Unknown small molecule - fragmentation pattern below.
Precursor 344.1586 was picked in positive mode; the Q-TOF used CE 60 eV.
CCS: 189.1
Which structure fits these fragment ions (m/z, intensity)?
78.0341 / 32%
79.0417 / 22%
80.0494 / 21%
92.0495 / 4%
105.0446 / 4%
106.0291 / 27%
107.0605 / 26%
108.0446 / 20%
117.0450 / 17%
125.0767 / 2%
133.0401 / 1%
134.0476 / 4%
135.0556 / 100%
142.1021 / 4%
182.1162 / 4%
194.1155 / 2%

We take [M+H]+, so the intact neutral weighs 344.1586 - 1.0073 = 343.1513 Da.
51 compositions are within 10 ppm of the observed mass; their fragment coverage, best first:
C17H24F2NO2P +0.1 ppm, 100%
C11H18FN9O3 -1.0 ppm, 100%
C16H20F3N3O2 +1.6 ppm, 100%
C14H17N9O2 +2.3 ppm, 99%
Tied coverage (C16H20F3N3O2 / C11H18FN9O3). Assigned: C16H20F3N3O2 | +1.6 ppm | RDBE 7
My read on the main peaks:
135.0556 C7H7N2O+, loss of C9H14F3NO
107.0605 C6H7N2+, loss of C10H14F3NO2
106.0291 C6H4NO+, loss of C10H17F3N2O
79.0417 C5H5N+, loss of C11H16F3N2O2
78.0341 C5H4N+, loss of C11H17F3N2O2
Fragment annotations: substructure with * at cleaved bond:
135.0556 *CNC(=O)c1cccnc1
106.0291 *C(=O)c1cccnc1
79.0417 *c1cccnc1
78.0341 *c1cccnc1
The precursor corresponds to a C16H20F3N3O2 species with structure CC1(C)CN(C(=O)CNC(=O)c2cccnc2)CCC1C(F)(F)F.
